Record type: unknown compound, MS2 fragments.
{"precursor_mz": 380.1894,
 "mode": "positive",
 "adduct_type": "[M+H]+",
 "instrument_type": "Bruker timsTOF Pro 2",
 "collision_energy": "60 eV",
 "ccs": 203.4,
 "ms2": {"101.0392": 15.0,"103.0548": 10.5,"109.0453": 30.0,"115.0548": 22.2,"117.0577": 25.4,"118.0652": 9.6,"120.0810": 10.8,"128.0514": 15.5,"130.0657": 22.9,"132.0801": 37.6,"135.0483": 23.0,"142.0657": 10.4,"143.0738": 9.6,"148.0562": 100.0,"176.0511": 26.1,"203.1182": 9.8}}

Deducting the [M+H]+ adduct from the precursor gives 380.1894 - 1.0073 = 379.1821 Da.
Candidates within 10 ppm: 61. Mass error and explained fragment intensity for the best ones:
C18H23F2N5O2 +0.4 ppm, 100%
C19H27FN3O2P -1.0 ppm, 90%
C20H27ClFN3O -1.4 ppm, 90%
C21H22FN5O +3.4 ppm, 100%
C18H26FN5OS -5.5 ppm, 100%
C21H22FN5O and C18H23F2N5O2 explain the fragments about equally well. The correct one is C21H22FN5O (+3.4 ppm, RDBE 13).
Product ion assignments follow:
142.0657 C10H8N+, loss of C11H15FN4O
132.0801 C9H10N+, loss of C12H13FN4O
130.0657 C9H8N+, loss of C12H15FN4O
120.0810 C8H10N+, loss of C13H13FN4O
109.0453 C7H6F+, loss of C14H17N5O; fluorobenzyl
Explained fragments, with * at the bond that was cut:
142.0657 *CN1CCc2c(*)cccc2C1
132.0801 *c1cccc2c1CCN(*)C2
130.0657 *c1cccc2c1CCN(*)C2
109.0453 *c1ccc(F)cc1C
Compound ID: N-(2-ethyl-1,2,3,4-tetrahydroisoquinolin-5-yl)-1-(4-fluoro-2-methylphenyl)-1H-1,2,3-triazole-4-carboxamide; molecular formula C21H22FN5O; SMILES CCN1CCc2c(cccc2NC(=O)c2cn(-c3ccc(F)cc3C)nn2)C1
